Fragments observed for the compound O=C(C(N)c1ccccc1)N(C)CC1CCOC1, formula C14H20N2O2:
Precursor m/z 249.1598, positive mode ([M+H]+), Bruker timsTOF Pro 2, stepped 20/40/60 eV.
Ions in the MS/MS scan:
77.039	6	C6H5+
79.055	22	C6H7+
83.050	26	C5H7O+
91.055	88	C7H7+
106.066	100	C7H8N+
116.108	21	C6H14NO+
134.097	49	C9H12N+
144.103	12	C7H14NO2+
162.092	10	C10H12NO+
204.139	61	C13H18NO+
232.134	47	C14H18NO2+
249.160	11	C14H21N2O2+
